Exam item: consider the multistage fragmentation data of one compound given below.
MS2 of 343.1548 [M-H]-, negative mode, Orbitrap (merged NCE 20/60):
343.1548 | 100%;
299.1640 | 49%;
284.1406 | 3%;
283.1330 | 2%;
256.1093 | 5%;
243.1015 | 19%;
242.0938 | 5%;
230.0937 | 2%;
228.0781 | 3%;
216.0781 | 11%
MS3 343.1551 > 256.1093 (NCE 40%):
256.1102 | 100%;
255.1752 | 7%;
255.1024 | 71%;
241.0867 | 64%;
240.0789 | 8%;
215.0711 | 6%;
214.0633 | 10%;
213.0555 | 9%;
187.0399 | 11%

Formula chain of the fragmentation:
C20H23O5- -(C4H7O2)-> C16H16O3-
Formula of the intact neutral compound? C20H24O5
What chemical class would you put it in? Terpene lactones
Compound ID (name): Galdosol
What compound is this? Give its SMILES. CC(C)c1cc2c(c(O)c1O)C13CCCC(C)(C)C1C(OC3=O)C2=O
